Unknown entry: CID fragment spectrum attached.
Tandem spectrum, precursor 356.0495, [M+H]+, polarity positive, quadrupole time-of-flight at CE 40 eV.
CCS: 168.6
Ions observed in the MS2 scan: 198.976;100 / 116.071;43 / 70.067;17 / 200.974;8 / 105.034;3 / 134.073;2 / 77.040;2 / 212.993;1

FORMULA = C15H18BrNO4
SMILES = COc1ccc(CCC(=O)N2CCCC2C(=O)O)cc1Br
NAME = (2R)-1-[3-(3-bromo-4-methoxyphenyl)propanoyl]pyrrolidine-2-carboxylic acid
